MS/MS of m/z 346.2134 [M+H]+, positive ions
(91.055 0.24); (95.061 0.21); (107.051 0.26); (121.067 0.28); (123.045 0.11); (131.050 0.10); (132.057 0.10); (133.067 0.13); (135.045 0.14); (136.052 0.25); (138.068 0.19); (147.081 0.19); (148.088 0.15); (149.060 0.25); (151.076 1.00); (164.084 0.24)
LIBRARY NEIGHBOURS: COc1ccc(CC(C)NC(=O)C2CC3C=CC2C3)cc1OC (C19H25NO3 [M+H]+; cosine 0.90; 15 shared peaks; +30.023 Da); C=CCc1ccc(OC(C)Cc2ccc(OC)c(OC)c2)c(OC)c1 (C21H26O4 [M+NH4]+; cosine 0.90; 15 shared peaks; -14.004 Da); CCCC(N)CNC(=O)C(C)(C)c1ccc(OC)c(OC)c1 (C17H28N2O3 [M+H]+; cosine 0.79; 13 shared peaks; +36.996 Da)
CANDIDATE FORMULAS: C14H30F3N3OS (-0.1 ppm), C19H27N3O3 (+2.6 ppm), C14H28ClN7O (+5.0 ppm), C16H28F5NO (-8.6 ppm), C17H26F3N3O (+9.6 ppm); 27 CHNOPSFCl formulas within 10 ppm
FORMULA: C19H27N3O3
DIAGNOSTIC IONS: 121.067 = methoxybenzyl; 107.051 = hydroxybenzyl; 91.055 = benzyl/tropylium
GROUPS: methoxy; secondary amine; benzene ring; imidazole
SMILES: COc1ccc(CC(C)NC2CCOC2c2nccn2C)cc1OC
INSTRUMENT: Bruker timsTOF Pro 2
COLLISION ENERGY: 60 eV
CCS: 177.7
